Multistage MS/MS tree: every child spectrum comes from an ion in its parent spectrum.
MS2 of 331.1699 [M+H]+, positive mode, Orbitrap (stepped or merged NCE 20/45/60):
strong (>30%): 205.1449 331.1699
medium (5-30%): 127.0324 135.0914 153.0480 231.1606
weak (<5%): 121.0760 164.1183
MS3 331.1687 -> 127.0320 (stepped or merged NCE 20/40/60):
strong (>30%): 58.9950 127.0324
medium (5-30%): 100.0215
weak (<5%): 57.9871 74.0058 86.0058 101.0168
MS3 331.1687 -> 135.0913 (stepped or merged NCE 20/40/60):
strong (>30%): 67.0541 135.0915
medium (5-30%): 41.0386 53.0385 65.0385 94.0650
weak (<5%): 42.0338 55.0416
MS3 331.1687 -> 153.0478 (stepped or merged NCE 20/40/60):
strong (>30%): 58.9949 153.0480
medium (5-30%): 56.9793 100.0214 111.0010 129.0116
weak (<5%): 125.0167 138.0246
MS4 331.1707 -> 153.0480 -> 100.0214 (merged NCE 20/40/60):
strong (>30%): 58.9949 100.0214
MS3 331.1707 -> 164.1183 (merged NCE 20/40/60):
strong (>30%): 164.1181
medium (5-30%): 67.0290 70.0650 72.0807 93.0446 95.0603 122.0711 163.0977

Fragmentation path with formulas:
C16H23N6S+ -(C11H16N4)-> C5H7N2S+
C16H23N6S+ -(C9H14N4)-> C7H9N2S+ -(C3H3N)-> C4H6NS+
C16H23N6S+ -(C7H9N3S)-> C9H14N3+
{"formula": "C16H22N6S", "smiles": "Cc1nc(N2CCCC2)cc(N2CCN(c3nccs3)CC2)n1"}
